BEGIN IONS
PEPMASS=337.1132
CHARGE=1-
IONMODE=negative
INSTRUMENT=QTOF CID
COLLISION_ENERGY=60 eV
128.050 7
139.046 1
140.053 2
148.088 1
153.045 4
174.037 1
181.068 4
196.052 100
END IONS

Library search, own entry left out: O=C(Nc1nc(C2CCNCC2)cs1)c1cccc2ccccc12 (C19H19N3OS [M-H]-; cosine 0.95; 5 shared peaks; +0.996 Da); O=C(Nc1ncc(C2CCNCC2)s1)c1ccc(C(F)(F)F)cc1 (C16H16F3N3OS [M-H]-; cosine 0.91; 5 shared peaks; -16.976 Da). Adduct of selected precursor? [M-H]-. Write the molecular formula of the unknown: C18H18N4OS. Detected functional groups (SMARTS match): amide, secondary amine, benzene ring, pyridine, piperidine, thiazole. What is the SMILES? O=C(Nc1nc(C2CCNCC2)cs1)c1ccc2cccnc2c1.
